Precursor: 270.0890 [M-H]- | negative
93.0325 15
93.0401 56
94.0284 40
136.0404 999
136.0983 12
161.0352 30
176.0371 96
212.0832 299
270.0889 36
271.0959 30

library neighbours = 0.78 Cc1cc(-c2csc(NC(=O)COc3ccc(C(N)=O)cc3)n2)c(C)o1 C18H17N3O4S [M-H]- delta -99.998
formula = C14H13N3O3
precursor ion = C14H12N3O3-
smiles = NC(=O)c1ccc(OCC(=O)Nc2ccccn2)cc1
instrument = Bruker timsTOF Pro 2
collision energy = 20 eV
ccs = 167.5
